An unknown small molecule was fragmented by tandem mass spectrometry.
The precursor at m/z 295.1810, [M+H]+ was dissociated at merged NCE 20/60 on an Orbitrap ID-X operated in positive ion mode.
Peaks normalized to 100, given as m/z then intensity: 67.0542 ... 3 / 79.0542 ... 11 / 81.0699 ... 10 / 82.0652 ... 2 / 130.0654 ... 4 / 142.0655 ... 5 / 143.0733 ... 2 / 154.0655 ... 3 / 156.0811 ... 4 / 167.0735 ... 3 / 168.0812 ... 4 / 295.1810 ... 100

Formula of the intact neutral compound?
C19H22N2O
Substance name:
cinchonine
Molecular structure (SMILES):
C=CC1CN2CCC1CC2C(O)c1ccnc2ccccc12
What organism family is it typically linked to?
Rubiaceae
